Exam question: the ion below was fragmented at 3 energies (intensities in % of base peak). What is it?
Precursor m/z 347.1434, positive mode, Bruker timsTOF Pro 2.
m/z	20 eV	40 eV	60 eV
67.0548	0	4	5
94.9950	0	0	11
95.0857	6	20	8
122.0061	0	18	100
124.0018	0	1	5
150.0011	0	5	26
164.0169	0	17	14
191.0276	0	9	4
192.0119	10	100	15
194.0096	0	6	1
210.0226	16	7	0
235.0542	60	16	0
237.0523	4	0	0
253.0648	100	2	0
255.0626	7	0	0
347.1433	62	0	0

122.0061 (C6H4NS+) becomes the base peak at high energy, while 253.0648 (C11H13N2O3S+) holds that role at low energy.
adduct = [M+H]+
formula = C18H22N2O3S
smiles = O1CCN(C(=O)c2nc(-c3cccs3)oc2C)CC12CCCCC2
name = 4-[5-methyl-2-(thiophen-2-yl)-1,3-oxazole-4-carbonyl]-1-oxa-4-azaspiro[5.5]undecane
